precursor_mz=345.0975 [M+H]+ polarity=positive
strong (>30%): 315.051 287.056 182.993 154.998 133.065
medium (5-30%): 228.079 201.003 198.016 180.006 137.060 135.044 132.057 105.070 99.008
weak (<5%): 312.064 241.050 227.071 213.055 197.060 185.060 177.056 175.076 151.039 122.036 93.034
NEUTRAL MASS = 344.0896
FORMULA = C18H16O7
PRECURSOR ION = C18H17O7+
FRAGMENTS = 315.051 C16H11O7+; 312.064 C17H12O6+; 287.056 C15H11O6+
GROUPS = phenol, methoxy, benzene ring
SMILES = c1cc(-c2cc(=O)c3c(O)c(OC)c(O)c(OC)c3o2)ccc1OC
NAME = Nevadensin
REPORTED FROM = Mentha x piperita, Limnophila geoffrayi, among others
INSTRUMENT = Orbitrap ID-X
COLLISION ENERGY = NCE 60
